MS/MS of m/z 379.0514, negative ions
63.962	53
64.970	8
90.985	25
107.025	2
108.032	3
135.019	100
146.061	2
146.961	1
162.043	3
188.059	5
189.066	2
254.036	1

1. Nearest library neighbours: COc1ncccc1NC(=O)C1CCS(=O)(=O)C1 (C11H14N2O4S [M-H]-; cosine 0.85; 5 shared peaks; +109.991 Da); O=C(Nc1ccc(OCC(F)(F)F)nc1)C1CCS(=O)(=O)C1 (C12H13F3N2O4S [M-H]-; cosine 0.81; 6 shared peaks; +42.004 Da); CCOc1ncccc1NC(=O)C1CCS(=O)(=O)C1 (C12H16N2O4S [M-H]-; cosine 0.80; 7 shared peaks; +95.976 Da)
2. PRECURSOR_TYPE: [M-H]-
3. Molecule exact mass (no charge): 380.0598
4. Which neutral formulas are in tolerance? C18H12N4O4S (+2.0 ppm), C17H17ClN2O4S (-2.8 ppm), C13H10ClF5N6 (+2.9 ppm), C16H14F5O3P (-3.7 ppm), C12H20ClF2O7P (-4.3 ppm); 97 CHNOPSFCl formulas within 5 ppm
5. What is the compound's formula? C17H17ClN2O4S
6. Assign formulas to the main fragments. 188.059 C10H8N2O2-, 135.019 C6H3N2O2-, 90.985 C2H3O2S-, 64.970 HO2S-, 63.962 O2S-
7. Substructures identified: amide; sulfone; benzene ring; pyridine; aryl chloride
8. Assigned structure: O=C(Nc1ccc(=O)n(Cc2ccccc2Cl)c1)C1CCS(=O)(=O)C1
9. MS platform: Orbitrap ID-X
10. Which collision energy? 60% (normalized)
